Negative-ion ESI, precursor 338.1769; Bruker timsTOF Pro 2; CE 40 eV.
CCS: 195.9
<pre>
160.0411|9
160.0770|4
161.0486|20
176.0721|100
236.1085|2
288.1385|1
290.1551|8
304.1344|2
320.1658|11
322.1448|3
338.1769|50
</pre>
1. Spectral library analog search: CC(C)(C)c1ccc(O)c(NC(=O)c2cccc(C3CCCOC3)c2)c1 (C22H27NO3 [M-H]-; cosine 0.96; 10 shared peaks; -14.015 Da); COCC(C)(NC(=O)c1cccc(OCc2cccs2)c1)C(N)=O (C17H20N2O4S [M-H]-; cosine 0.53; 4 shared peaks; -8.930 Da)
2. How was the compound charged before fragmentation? [M-H]-
3. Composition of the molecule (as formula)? C21H25NO3
4. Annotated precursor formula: C21H24NO3-
5. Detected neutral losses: H2O (water) to 320.1658
6. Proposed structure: CC(C)c1ccc(O)c(NC(=O)c2cccc(C3CCCOC3)c2)c1
